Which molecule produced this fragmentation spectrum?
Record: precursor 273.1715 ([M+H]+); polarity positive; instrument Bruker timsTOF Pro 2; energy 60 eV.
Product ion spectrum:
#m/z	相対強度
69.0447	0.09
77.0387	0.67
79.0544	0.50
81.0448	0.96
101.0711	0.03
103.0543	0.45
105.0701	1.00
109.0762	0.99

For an [M+H]+ ion, the uncharged species has mass 273.1715 - 1.0073 = 272.1642 Da.
Within 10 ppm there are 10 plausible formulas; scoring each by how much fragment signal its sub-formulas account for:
C15H20N4O +1.9 ppm, 100%
C12H21FN4O2 -2.3 ppm, 90%
C8H17FN10 +7.5 ppm, 99%
C15H20N4O is favoured by the fragmentation data (+1.9 ppm; RDBE 8).
Taking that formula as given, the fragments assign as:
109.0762 C6H9N2+, loss of C9H12N2O
105.0701 C8H9+, loss of C7H12N4O
81.0448 C4H5N2+, loss of C11H16N2O
79.0544 C6H7+, loss of C9H14N4O
77.0387 C6H5+, loss of C9H16N4O; phenyl
For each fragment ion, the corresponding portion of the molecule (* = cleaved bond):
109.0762 *CCCn1cccn1
105.0701 *C(C)c1ccccc1
81.0448 *Cn1cccn1
79.0544 *c1ccccc1
Output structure CC(NC(=O)NCCCn1cccn1)c1ccccc1, formula C15H20N4O.
